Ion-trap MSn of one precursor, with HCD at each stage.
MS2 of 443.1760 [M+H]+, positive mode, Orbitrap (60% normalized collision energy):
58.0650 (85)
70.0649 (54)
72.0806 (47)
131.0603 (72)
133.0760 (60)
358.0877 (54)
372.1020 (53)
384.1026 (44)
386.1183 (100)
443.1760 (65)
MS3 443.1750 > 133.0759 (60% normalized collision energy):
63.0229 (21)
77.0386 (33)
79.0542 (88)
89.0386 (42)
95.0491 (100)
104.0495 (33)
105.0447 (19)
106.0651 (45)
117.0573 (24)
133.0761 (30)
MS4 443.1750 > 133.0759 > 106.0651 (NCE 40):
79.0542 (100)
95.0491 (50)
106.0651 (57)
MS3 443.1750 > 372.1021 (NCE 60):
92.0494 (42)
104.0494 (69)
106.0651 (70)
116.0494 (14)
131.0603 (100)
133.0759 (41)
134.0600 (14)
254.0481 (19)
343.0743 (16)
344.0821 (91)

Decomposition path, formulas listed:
C25H24ClN6+ -(C4H9N)-> C21H15ClN5+
formula: C25H23ClN6
class: Benzimidazoles / Phenylbenzimidazoles
smiles: CN1CCN(c2ccc3nc(-c4ccc5nc(-c6ccc(Cl)cc6)[nH]c5c4)[nH]c3c2)CC1
